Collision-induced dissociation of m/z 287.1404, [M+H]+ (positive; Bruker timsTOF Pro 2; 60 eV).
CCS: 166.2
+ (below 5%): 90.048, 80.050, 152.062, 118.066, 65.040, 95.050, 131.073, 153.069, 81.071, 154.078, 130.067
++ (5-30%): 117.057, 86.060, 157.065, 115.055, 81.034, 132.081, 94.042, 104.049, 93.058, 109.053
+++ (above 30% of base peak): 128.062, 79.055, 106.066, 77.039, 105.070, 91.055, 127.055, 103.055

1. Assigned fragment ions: 106.066 C7H8N+; 105.070 C8H9+; 91.055 C7H7+; 79.055 C6H7+; 77.039 C6H5+
2. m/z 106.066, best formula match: C7H8N+
3. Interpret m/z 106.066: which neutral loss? C9H11NO3
4. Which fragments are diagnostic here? 91.055 = benzyl/tropylium, 77.039 = phenyl
5. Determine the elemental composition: C16H18N2O3
6. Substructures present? amide, primary amine, benzene ring, morpholine, furan
7. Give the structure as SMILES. NC(C(=O)N1CCOC(c2ccco2)C1)c1ccccc1
